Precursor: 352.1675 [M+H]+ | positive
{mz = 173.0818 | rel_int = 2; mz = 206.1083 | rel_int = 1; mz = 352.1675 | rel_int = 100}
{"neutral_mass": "351.1608", "formula": "C18H18FN7", "smiles": "c1cncc2ncnc(N3CCN(c4ncnc(C5CC5)c4F)CC3)c12", "instrument": "Orbitrap ID-X", "collision_energy": "15% (normalized)"}
